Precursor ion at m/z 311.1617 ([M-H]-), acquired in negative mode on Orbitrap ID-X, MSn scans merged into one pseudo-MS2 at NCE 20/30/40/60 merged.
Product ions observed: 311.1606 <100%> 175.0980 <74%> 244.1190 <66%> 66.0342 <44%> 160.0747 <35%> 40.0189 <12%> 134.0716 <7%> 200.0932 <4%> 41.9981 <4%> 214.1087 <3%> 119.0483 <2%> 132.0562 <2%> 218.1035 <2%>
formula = C16H20N6O
smiles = Cc1nn(C)c(C)c1-c1cc(C(=O)NCCn2cccc2)[nH]n1
